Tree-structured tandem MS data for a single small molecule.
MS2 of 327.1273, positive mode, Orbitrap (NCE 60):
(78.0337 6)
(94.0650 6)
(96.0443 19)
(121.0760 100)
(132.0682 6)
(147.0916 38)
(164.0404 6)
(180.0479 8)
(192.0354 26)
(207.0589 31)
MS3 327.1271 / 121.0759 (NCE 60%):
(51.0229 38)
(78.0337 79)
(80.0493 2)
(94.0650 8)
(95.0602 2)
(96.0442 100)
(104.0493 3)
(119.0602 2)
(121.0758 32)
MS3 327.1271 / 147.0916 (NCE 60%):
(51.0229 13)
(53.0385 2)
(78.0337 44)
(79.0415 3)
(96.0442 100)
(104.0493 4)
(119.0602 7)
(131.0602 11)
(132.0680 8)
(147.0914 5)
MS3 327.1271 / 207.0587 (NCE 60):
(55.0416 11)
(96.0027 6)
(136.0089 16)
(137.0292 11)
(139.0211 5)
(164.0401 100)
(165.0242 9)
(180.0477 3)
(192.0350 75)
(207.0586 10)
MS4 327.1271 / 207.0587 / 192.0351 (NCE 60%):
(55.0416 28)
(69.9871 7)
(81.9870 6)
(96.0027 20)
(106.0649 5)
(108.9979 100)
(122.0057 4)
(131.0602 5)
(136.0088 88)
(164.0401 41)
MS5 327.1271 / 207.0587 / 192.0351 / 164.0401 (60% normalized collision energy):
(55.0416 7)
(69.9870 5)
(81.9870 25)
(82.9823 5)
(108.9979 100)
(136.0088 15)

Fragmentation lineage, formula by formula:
C17H19N4OS+, minus C10H10N2OS gives C7H9N2+
C17H19N4OS+, minus C8H8N2OS gives C9H11N2+
C17H19N4OS+, minus C7H8N2 gives C10H11N2OS+, minus CH3 gives C9H8N2OS+, minus CO gives C8H8N2S+
How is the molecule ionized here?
[M+H]+
Candidate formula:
C17H18N4OS
Structure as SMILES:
COc1ccc2sc(N3CCN(c4ccccn4)CC3)nc2c1
Identified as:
5-methoxy-2-[4-(pyridin-2-yl)piperazin-1-yl]-1,3-benzothiazole
